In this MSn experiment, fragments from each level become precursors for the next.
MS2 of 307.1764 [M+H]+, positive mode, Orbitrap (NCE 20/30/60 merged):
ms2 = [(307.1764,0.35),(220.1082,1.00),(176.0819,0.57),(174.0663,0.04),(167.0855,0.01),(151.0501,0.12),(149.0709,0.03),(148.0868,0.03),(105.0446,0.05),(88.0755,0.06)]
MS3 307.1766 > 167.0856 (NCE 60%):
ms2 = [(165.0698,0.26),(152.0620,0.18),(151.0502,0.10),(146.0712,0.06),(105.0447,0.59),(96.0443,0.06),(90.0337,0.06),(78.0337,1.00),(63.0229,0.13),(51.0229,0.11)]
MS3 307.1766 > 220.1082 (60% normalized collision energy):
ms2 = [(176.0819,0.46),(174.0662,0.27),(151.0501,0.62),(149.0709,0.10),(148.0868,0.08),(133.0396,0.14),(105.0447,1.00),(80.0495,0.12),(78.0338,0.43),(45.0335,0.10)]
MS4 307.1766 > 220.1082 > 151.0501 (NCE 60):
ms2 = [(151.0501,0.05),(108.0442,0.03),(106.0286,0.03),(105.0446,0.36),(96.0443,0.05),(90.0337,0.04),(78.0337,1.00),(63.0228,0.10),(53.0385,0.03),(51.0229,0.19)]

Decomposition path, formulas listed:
C15H23N4O3+ -(C4H9NO)-> C11H14N3O2+
Q: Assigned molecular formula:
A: C15H22N4O3
Q: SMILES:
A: Cc1nc(N2CCOCC2)ccc1NC(=O)N1CC(CO)C1
